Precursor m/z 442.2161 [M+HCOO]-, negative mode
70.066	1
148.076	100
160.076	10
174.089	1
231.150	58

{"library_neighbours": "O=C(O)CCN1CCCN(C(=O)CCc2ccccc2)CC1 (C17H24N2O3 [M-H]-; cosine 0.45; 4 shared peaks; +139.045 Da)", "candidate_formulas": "C23H28FN3O2 (+3.4 ppm), C18H28F5N3O (+6.7 ppm), C16H33FN3O5P (+9.3 ppm); 54 CHNOPSFCl formulas within 10 ppm", "formula": "C23H28FN3O2", "precursor_ion": "C24H29FN3O4-", "fragments": "231.150 C14H19N2O-, 160.076 C10H10NO-, 148.076 C9H10NO-", "smiles": "C1CN(C(=O)NCCc2ccc(F)cc2)CCCN1C(=O)CCc1ccccc1", "instrument": "Bruker timsTOF Pro 2", "collision_energy": "40 eV", "ccs": "206.8"}
